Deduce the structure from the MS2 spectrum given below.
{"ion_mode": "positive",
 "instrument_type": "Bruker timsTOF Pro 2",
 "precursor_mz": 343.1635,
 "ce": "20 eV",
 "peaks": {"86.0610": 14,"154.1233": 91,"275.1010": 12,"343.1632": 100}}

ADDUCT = [M+H]+
NEUTRAL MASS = 342.1555
FORMULA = C17H21F3N2O2
GROUPS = amide, tertiary amine, benzene ring, morpholine, trifluoromethyl
SMILES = O=C(Nc1cccc(C(F)(F)F)c1)C1COCCN1C1CCCC1
